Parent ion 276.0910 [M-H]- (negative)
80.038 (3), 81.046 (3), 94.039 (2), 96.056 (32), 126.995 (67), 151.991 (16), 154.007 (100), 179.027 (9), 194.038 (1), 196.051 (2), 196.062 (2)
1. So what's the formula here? C14H16ClN3O
2. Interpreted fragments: 179.027 C10H8ClO-; 154.007 C7H5ClNO-; 151.991 C7H3ClNO-; 126.995 C6H4ClO-; 96.056 C4H6N3-
3. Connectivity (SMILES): Clc1ccc2c(c1)OCCCC2NCc1ncc[nH]1
4. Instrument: Bruker timsTOF Pro 2
5. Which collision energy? 40 eV
6. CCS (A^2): 164.0
